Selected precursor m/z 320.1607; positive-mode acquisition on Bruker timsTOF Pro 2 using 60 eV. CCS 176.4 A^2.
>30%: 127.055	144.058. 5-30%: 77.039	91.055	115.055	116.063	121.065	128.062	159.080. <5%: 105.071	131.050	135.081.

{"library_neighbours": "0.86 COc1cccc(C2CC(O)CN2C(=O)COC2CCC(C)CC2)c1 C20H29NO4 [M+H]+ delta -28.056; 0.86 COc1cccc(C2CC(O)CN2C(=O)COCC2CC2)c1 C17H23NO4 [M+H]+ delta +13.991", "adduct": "[M+H]+", "candidate_formulas": "C16H21N3O4 (+0.7 ppm), C11H24F3N3O2S (-2.2 ppm), C11H22ClN7O2 (+3.4 ppm); 31 CHNOPSFCl formulas within 10 ppm", "formula": "C16H21N3O4", "fragments": "128.062 C10H8+; 127.055 C10H7+; 121.065 C8H9O+; 116.063 C9H8+; 91.055 C7H7+", "smiles": "COCc1noc(CN2CC(O)CC2c2cccc(OC)c2)n1"}
